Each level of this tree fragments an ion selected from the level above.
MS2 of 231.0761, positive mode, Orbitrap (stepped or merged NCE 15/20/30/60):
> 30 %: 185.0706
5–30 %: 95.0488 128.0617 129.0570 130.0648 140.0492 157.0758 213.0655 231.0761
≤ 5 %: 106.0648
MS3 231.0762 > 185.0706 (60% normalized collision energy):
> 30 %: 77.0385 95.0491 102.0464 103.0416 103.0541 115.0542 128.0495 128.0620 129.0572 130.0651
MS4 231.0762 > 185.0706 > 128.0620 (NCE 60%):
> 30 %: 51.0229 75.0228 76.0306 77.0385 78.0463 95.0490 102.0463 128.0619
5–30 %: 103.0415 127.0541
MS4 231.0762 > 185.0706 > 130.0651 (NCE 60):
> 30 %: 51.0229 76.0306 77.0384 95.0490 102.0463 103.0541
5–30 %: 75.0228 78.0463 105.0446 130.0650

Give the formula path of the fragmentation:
C12H11N2O3+ -(CH2O2)-> C11H9N2O+ -(C2HNO)-> C9H8N+
Adduct: [M+H]+
Formula: C12H10N2O3
Smiles: O=C(O)Cn1nc(-c2ccccc2)ccc1=O
